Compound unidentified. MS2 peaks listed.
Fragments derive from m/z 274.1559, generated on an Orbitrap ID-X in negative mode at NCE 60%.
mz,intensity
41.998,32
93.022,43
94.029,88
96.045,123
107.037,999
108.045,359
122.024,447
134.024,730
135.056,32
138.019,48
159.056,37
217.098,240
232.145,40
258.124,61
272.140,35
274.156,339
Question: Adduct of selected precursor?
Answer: [M-H]-
Question: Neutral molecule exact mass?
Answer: 275.1634
Question: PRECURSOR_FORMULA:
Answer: C15H20N3O2-
Question: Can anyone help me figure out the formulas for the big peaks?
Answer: 134.024 C7H4NO2-; 108.045 C6H6NO-; 107.037 C6H5NO-
Question: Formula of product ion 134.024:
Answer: C7H4NO2-
Question: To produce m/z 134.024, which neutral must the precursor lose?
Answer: C8H16N2
Question: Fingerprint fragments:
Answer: 41.998 = cyanate
Question: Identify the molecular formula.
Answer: C15H21N3O2
Question: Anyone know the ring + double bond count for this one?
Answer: 7
Question: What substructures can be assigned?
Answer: amide, phenol, tertiary amine, pyridine, pyrrolidine
Question: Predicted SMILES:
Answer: CN1CC2CN(C(=O)Cc3cncc(O)c3)CC2(C)C1
